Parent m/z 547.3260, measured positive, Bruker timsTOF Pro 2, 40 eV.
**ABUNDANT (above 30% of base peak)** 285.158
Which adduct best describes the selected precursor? [2M+Na]+. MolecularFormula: C15H22N2O2. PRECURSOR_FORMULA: C30H44N4NaO4+. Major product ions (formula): 285.158 C15H22N2NaO2+. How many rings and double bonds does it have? 6.
